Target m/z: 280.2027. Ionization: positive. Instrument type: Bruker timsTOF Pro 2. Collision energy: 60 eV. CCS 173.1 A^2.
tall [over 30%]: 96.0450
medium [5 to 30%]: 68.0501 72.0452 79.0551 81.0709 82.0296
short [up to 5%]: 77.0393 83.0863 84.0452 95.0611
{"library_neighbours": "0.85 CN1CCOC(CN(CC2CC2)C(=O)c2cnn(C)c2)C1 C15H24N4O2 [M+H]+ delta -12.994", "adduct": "[M+H]+", "formula": "C15H25N3O2", "fragments": "96.0450 C5H6NO+, 81.0709 C6H9+, 79.0551 C6H7+, 72.0452 C3H6NO+, 68.0501 C4H6N+", "smiles": "Cc1cc(CNC(=O)NCC2CCCCCCC2)on1"}
